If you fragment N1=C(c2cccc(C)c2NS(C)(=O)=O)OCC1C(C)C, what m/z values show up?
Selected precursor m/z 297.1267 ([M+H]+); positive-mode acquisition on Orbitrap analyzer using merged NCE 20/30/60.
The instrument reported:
abundant (> 30 %): m/z 297.127; 218.142; 175.087; 147.092; 132.068
less abundant (5–30 %): m/z 211.054; 131.060; 120.081
low abundance (≤ 5 %): m/z 229.064; 130.065; 69.070
